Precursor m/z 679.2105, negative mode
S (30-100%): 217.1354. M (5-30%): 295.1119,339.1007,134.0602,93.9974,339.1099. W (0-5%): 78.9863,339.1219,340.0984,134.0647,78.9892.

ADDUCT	[2M-H]-
FORMULA	C15H20N2O5S
FRAGMENTS	295.1119 C14H19N2O3S-, 217.1354 C13H17N2O-, 134.0602 C8H8NO-
RDBE	7
GROUPS	carboxylic acid; amide; sulfonamide; benzene ring; pyrrolidine
NAME	3-{[(1-methanesulfonylpyrrolidin-3-yl)methyl]carbamoyl}-5-methylbenzoic acid
SMILES	Cc1cc(C(=O)O)cc(C(=O)NCC2CCN(S(C)(=O)=O)C2)c1
INSTRUMENT	Bruker timsTOF Pro 2
COLLISION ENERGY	60 eV
CCS	258.0
